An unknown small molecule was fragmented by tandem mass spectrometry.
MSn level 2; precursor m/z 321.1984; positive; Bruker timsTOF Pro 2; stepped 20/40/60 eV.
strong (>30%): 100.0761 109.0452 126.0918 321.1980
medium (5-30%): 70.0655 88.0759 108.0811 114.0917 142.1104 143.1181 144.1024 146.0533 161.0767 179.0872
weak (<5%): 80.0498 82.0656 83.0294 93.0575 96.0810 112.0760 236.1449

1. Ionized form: [M+H]+
2. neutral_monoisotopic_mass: 320.1900
3. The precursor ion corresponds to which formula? C18H26FN2O2+
4. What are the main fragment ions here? 179.0872 C11H12FO+, 161.0767 C11H10F+, 143.1181 C7H15N2O+, 126.0918 C7H12NO+, 114.0917 C6H12NO+, 109.0452 C7H6F+, 108.0811 C7H10N+, 100.0761 C5H10NO+
5. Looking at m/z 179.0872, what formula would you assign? C11H12FO+
6. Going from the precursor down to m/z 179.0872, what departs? C7H14N2O
7. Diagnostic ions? 109.0452 = fluorobenzyl; 70.0655 = pyrrolinium (proline/pyrrolidine immonium)
8. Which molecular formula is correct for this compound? C18H25FN2O2
9. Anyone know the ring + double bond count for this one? 7
10. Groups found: amide; alcohol; tertiary amine; benzene ring; pyrrolidine; aryl fluoride
11. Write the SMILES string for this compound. CC(CC(=O)N1CC(N2CCC(O)C2)C1)Cc1cccc(F)c1
